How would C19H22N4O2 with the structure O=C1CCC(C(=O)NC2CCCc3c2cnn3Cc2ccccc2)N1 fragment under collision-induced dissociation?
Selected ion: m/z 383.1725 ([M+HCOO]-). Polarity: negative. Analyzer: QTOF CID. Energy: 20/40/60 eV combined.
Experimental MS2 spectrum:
109.0410;12 <C5H5N2O->
127.0520;37 <C5H7N2O2->
337.1673;100 <C19H21N4O2->
